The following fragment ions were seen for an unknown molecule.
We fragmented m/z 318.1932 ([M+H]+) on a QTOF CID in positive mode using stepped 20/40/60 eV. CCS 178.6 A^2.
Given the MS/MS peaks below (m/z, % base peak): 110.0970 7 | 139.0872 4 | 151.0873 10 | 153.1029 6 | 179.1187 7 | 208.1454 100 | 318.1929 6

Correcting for [M+H]+, the parent compound comes out at 318.1932 - 1.0073 = 317.1859 Da.
10 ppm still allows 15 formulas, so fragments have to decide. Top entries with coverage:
C13H24FN5O3 -1.2 ppm, 100%
C16H23N5O2 +2.4 ppm, 100%
C14H28N3O3P -2.9 ppm, 100%
Equal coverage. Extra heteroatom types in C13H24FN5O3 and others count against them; C16H23N5O2 stands (+2.4 ppm, RDBE 8).
Explained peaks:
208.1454 C11H18N3O+, loss of C5H6N2O
179.1187 C10H15N2O+, loss of C6H9N3O
153.1029 C8H13N2O+, loss of C8H11N3O
151.0873 C8H11N2O+, loss of C8H13N3O
139.0872 C7H11N2O+, loss of C9H13N3O
110.0970 C7H12N+, loss of C9H12N4O2
Name: (2S,3S)-1-[(3-cyclopropyl-1,2,4-oxadiazol-5-yl)methyl]-3-(5-ethyl-1,3,4-oxadiazol-2-yl)-2-methylpiperidine; Formula: C16H23N5O2; SMILES: C1CC1c1noc(CN2CCCC(c3nnc(CC)o3)C2C)n1
